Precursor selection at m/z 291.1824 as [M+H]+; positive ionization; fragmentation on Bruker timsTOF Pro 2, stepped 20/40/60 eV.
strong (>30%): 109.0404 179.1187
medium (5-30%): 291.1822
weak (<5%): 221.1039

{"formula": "C15H22N4O2", "smiles": "CCC(CC)n1nc(C(=O)N(C)Cc2ccon2)cc1C"}
